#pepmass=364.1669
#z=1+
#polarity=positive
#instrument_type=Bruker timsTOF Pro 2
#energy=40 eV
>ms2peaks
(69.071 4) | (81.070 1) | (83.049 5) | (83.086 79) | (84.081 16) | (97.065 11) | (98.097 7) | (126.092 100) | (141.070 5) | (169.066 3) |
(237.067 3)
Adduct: [M+H]+
Formula: C21H21N3O3
Smiles: CC1CCN(C(=O)c2nc(-c3cccc(Oc4ccccc4)c3)no2)CC1
